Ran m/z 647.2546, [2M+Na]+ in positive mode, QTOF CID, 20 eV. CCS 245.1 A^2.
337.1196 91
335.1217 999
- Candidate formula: C12H22F2N2O3S
- Give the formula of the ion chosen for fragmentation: C24H44F4N4NaO6S2+
- Determine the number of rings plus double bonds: 2
